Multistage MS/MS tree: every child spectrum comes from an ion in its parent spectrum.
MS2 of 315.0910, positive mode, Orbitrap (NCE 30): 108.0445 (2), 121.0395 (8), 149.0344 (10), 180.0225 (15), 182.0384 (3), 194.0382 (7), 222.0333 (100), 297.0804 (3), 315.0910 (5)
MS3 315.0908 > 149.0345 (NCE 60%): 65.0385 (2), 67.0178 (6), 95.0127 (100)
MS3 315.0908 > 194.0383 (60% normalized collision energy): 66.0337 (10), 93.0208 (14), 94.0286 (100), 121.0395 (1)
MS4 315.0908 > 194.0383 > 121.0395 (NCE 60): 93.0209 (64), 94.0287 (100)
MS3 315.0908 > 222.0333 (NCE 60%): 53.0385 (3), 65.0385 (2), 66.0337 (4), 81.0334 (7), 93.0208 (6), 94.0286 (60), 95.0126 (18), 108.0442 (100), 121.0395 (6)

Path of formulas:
C15H15N4O2S+ -(C7H7NO)-> C8H8N3OS+
C15H15N4O2S+ -(C6H7N)-> C9H8N3O2S+
Q: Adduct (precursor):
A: [M+H]+
Q: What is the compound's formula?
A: C15H14N4O2S
Q: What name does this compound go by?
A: 2-{[5-(furan-2-yl)-4-methyl-4H-1,2,4-triazol-3-yl]sulfanyl}-N-phenylacetamide
Q: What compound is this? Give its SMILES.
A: Cn1c(SCC(=O)Nc2ccccc2)nnc1-c1ccco1
